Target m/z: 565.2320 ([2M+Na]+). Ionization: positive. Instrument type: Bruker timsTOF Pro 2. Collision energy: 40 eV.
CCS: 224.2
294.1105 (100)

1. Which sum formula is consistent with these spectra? C16H17NO3
2. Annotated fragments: 294.1105 C16H17NNaO3+
